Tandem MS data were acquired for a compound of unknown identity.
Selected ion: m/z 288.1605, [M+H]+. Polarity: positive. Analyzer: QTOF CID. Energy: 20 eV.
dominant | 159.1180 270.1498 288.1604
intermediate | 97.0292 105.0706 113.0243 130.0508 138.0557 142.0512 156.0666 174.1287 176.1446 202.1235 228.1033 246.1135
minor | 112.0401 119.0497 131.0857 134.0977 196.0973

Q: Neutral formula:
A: C17H21NO3
Q: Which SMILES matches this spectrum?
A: Cc1ccccc1C1CC(C)N(C(=O)C2(C(=O)O)CC2)C1
Q: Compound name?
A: 1-[2-methyl-4-(2-methylphenyl)pyrrolidine-1-carbonyl]cyclopropane-1-carboxylic acid
